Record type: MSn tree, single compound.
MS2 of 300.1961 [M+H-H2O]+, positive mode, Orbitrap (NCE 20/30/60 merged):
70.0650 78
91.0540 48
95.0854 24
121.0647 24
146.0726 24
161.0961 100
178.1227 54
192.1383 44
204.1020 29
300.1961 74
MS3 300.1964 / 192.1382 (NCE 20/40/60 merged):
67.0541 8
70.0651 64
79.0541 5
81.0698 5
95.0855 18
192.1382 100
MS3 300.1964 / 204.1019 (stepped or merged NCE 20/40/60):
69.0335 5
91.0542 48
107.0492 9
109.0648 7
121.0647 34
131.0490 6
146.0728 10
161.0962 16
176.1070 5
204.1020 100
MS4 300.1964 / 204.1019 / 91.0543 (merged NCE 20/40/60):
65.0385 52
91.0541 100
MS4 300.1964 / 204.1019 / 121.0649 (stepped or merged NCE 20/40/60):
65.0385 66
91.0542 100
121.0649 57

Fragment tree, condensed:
C19H26NO2+, minus C7H8O gives C12H18NO+
C19H26NO2+, minus C7H12 gives C12H14NO2+, minus C5H7NO2 gives C7H7+
C19H26NO2+, minus C7H12 gives C12H14NO2+, minus C4H5NO gives C8H9O+
formula	C19H27NO3
smiles	C1CCC(c2ccccc2OC)N1C(=O)CC1(O)CCCCC1
